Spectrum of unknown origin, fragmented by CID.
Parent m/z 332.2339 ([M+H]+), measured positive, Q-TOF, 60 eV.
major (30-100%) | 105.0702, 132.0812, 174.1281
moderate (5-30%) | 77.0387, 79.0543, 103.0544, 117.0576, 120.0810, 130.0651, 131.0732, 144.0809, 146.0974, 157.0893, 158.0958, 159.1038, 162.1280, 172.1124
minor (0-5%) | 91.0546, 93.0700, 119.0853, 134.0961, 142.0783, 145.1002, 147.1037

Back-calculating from [M+H]+, 332.2339 - 1.0073 yields a neutral mass of 331.2266 Da.
10 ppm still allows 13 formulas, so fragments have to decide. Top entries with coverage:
C12H29N9S -0.1 ppm, 33%
C19H29N3O2 +2.0 ppm, 94%
C12H26FN9O +6.6 ppm, 49%
C14H27F2N7 -9.0 ppm, 50%
Selected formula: C19H29N3O2 (error +2.0 ppm, RDBE 7).
The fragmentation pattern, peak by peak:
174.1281 C12H16N+, loss of C7H14N2O2
172.1124 C12H14N+, loss of C7H16N2O2
162.1280 C11H16N+, loss of C8H14N2O2
144.0809 C10H10N+, loss of C9H20N2O2
132.0812 C9H10N+, loss of C10H20N2O2
131.0732 C9H9N+, loss of C10H21N2O2
120.0810 C8H10N+, loss of C11H20N2O2
117.0576 C8H7N+, loss of C11H23N2O2
105.0702 C8H9+, loss of C11H21N3O2
Here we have 1-(4-hydroxycyclohexyl)-3-{[4-methyl-2-(pyrrolidin-1-yl)phenyl]methyl}urea, C19H29N3O2, whose SMILES is Cc1ccc(CNC(=O)NC2CCC(O)CC2)c(N2CCCC2)c1.
